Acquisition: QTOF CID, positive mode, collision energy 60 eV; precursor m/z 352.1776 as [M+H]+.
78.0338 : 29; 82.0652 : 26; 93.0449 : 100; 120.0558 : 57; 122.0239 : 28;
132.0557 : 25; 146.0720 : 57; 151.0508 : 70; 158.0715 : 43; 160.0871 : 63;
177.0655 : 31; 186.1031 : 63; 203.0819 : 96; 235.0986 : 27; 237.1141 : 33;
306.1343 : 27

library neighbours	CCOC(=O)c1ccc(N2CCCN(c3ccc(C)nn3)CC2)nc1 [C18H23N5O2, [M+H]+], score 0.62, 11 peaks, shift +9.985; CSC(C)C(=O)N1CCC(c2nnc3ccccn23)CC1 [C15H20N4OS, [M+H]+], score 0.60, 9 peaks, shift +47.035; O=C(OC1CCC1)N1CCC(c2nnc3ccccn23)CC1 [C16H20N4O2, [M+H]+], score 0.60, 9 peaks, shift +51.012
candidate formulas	C13H26ClF4N3O (+0.8 ppm), C19H21N5O2 (+2.3 ppm), C11H22F5N5O2 (+2.7 ppm), C19H29NOS2 (+3.6 ppm); 40 CHNOPSFCl formulas within 10 ppm
formula	C19H21N5O2
precursor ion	C19H22N5O2+
fragments	203.0819 C11H11N2O2+; 186.1031 C11H12N3+; 160.0871 C9H10N3+; 158.0715 C9H8N3+; 151.0508 C7H7N2O2+; 146.0720 C8H8N3+; 120.0558 C6H6N3+; 93.0449 C5H5N2+
smiles	CCOC(=O)c1ccc(N2CCC(c3nnc4ccccn34)CC2)nc1
